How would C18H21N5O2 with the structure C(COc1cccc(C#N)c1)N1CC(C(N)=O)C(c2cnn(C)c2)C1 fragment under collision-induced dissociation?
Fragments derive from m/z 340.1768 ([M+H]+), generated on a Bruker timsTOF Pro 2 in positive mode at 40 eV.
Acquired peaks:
[95.0606, 1.00] = C5H7N2+,[121.0765, 0.48] = C7H9N2+,[123.0832, 0.19],[146.0604, 0.19] = C9H8NO+,[149.0713, 0.50] = C8H9N2O+,[175.0870, 0.37] = C10H11N2O+,[269.1400, 0.42] = C15H17N4O+,[295.1550, 0.25] = C17H19N4O+
CCS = 190.1
